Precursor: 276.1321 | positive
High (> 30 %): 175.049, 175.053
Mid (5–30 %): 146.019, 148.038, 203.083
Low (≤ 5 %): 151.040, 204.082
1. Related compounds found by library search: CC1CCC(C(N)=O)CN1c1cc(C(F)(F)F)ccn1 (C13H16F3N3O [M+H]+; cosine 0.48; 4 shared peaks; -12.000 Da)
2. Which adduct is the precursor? [M+H]+
3. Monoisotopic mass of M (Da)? 275.1245
4. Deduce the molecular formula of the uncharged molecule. C12H16F3N3O
5. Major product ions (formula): 175.049 C7H6F3N2+, 148.038 C6H5F3N+
6. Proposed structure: CCNC(=O)CN(CC)c1cc(C(F)(F)F)ccn1
7. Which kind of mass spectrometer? Bruker timsTOF Pro 2
8. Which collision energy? 40 eV
9. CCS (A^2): 157.0
